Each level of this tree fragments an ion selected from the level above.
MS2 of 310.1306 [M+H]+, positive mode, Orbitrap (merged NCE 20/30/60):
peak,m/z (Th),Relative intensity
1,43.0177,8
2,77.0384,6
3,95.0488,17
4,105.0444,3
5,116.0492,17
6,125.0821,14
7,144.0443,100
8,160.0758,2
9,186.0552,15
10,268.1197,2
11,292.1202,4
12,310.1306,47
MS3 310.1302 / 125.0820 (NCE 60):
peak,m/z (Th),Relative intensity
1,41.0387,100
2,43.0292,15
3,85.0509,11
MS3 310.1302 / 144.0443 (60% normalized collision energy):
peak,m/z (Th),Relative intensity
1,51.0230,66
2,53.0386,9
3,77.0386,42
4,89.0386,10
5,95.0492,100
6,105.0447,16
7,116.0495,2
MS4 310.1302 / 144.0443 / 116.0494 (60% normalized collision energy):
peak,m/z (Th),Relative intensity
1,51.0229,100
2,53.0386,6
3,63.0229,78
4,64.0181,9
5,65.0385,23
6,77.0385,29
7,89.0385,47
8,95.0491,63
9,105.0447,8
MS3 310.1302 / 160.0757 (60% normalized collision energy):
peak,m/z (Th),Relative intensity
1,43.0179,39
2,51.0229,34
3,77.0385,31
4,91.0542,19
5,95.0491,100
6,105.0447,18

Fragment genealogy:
C16H16N5O2+, minus C11H7NO2 gives C5H9N4+
C16H16N5O2+, minus C7H10N4O gives C9H6NO+, minus CO gives C8H6N+
C16H16N5O2+, minus C6H6N4O gives C10H10NO+
{"formula": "C16H15N5O2", "smiles": "Cc1onc(-c2ccccc2)c1C(=O)Nc1nncn1C1CC1"}
